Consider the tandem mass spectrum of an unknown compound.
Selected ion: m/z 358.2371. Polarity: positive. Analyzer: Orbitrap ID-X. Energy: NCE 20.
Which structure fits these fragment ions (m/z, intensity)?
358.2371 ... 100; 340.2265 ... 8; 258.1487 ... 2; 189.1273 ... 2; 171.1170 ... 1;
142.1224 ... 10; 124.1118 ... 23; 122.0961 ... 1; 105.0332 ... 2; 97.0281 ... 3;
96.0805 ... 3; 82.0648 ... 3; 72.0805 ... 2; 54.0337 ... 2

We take [M+H]+, so the intact neutral weighs 358.2371 - 1.0073 = 357.2298 Da.
Entry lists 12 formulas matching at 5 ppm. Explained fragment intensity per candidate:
C17H32ClN5O +0.8 ppm, 87%
C16H32N5O2P +1.3 ppm, 83%
C22H31NO3 -1.6 ppm, 98%
C15H28FN7O2 +2.7 ppm, 84%
C15H31N7OS -3.5 ppm, 93%
C22H31NO3 explains m/z 97.0281 as C5H5O2+, a fragment for which C15H31N7OS has no subformula.
C22H31NO3 explains the most fragment signal, so it is taken as the formula (-1.6 ppm, 8 rings plus double bonds).
Fragment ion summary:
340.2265 C22H30NO2+, loss of water (H2O)
142.1224 C8H16NO+, loss of C14H16O2
124.1118 C8H14N+, loss of C14H18O3
97.0281 C5H5O2+, loss of C17H27NO
82.0648 C5H8N+, loss of C17H24O3
Annotation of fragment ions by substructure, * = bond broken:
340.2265 *C(C(=O)OCC#CCN(CC)CC)(c1ccccc1)C1CCCCC1
142.1224 *OCC#CCN(CC)CC
124.1118 *CC#CCN(CC)CC
97.0281 *CC#CCOC(*)=O
Confirmed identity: oxybutynin, C22H31NO3, CCN(CC)CC#CCOC(=O)C(O)(c1ccccc1)C1CCCCC1
